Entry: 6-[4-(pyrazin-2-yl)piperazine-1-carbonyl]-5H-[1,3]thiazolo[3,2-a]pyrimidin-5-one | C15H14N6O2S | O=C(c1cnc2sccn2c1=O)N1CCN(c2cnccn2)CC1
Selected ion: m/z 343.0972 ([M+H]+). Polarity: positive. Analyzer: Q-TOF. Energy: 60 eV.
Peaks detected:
strong (>30%): 111.0016
medium (5-30%): 178.9918 [C7H3N2O2S+] 83.9904
Collision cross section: 173.3
